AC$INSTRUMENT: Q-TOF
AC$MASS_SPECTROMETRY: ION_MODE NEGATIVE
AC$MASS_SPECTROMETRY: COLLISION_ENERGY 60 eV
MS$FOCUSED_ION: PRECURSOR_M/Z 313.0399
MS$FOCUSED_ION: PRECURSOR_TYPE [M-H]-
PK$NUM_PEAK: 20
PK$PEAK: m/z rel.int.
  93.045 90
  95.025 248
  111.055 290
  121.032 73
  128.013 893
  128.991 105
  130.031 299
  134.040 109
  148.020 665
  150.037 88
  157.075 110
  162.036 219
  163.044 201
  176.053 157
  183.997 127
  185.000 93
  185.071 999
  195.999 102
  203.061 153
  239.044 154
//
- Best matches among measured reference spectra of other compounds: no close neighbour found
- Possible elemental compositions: C13H12ClFN2O4 (+0.7 ppm), C17H6F4N2 (+1.5 ppm), C10H16Cl2F4O2 (+2.6 ppm), C10H13ClF2N2O5 (-3.0 ppm); 80 CHNOPSFCl formulas within 10 ppm
- Molecular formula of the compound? C13H12ClFN2O4
- Give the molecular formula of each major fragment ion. 185.071 C11H9N2O-, 162.036 C9H5FNO-, 128.013 C8H2NO-, 111.055 C5H7N2O-, 95.025 C4H3N2O-
- Moieties: carboxylic acid, amide, benzene ring, piperazine, aryl fluoride, aryl chloride
- Structure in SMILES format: O=C(O)C(=O)N1CCN(C(=O)c2ccc(F)c(Cl)c2)CC1
- Give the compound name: 2-[4-(3-chloro-4-fluorobenzoyl)piperazin-1-yl]-2-oxoacetic acid
